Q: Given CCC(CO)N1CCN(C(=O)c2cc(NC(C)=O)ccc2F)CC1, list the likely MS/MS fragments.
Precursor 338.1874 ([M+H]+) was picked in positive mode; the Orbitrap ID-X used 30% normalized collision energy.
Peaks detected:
[180.0454,100%]
[223.0877,44%]
[338.1872,37%]
[185.1284,34%]
[142.1224,30%]
[266.1296,26%]
[249.1032,18%]
[320.1763,17%]
[278.1298,13%]
[186.0912,13%]
[295.1450,12%]
[153.1020,10%]
[130.0645,5%]
[158.0963,5%]
[242.1040,5%]
[306.1627,3%]
